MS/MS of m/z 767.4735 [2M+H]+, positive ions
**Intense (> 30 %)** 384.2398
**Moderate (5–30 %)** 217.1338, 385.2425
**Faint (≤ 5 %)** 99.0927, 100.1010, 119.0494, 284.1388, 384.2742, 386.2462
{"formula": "C21H29N5O2", "fragments": "384.2398 C21H30N5O2+, 217.1338 C13H17N2O+, 119.0494 C8H7O+", "smiles": "Cc1noc(C2CCN(C(=O)c3cccc(CN4CCN(C)CC4)c3)CC2)n1", "name": "1-methyl-4-({3-[4-(3-methyl-1,2,4-oxadiazol-5-yl)piperidine-1-carbonyl]phenyl}methyl)piperazine", "instrument": "Bruker timsTOF Pro 2", "collision_energy": "stepped 20/40/60 eV", "ccs": "276.3"}
